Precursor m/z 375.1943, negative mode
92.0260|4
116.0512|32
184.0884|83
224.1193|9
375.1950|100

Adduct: [M-H]-
Candidate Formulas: C21H24N6O (+1.1 ppm), C14H30F2N2O7 (-1.4 ppm), C21H32N2S2 (+2.4 ppm), C18H30F2N2O2S (+5.2 ppm), C13H31F2N4O4P (-9.4 ppm); 61 CHNOPSFCl formulas within 10 ppm
Formula: C21H24N6O
Rdbe: 13
Smiles: CCn1cc(C2NC(=O)CCC2Nc2ccnc(Cc3ccccc3)n2)cn1
Instrument: Bruker timsTOF Pro 2
Collision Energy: 20/40/60 eV combined
Ccs: 190.8
